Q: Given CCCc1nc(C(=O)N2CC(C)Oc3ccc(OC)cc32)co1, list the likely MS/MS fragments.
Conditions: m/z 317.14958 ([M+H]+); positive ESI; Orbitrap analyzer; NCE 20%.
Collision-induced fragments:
tall, over 30%: 156.06541	317.14966. medium, 5 to 30%: 179.09408	206.08128. short, up to 5%: 178.08621	247.10780.
